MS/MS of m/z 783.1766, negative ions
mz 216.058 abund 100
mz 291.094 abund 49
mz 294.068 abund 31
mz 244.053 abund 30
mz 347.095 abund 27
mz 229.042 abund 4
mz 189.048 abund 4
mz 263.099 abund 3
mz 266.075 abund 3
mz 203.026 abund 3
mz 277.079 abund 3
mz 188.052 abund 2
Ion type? [2M-H]-. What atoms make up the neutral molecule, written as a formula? C20H13FN4O4. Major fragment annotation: 347.095 C19H12FN4O2-; 294.068 C16H9FN3O2-. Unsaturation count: 16. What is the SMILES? c1ccccc1-c1nn2c(nc1=O)-c1cc(F)ccc1N1C(=O)CCC12C(=O)O. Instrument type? Bruker timsTOF Pro 2. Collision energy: 60 eV. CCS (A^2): 269.2.
